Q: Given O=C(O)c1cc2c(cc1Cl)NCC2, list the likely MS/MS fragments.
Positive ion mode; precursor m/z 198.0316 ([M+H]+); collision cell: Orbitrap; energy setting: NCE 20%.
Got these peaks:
118.065/2% | 119.072/5% | 180.021/13% | 198.031/100%
